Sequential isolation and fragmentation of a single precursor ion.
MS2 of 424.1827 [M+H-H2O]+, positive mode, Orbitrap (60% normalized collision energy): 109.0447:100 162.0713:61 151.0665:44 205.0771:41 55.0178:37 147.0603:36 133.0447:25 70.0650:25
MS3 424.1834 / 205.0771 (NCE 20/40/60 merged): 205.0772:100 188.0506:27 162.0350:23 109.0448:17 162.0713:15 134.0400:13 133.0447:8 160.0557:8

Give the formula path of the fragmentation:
C24H24F2N3O2+, minus C13H14FNO gives C11H10FN2O+
{"formula": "C24H25F2N3O3", "smiles": "C(C(O)c1ccc(F)cc1)C1CCCN1C(=O)CCc1nc(-c2ccc(F)c(C)c2)no1"}
